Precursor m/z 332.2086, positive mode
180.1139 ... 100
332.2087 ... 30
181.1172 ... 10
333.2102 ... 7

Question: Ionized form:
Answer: [M+H]+
Question: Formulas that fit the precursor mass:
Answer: C17H25N5O2 (+1.5 ppm), C15H24F3N5 (+8.9 ppm), C17H30FNO2S (+9.6 ppm); 16 CHNOPSFCl formulas within 10 ppm
Question: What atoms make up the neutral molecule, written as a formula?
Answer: C17H25N5O2
Question: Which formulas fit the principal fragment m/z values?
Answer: 180.1139 C9H14N3O+
Question: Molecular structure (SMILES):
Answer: Cc1noc(C2CCN(CC3CCOC3c3ccnn3C)CC2)n1
Question: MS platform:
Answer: Bruker timsTOF Pro 2
Question: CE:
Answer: 20 eV
Question: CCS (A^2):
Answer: 178.2
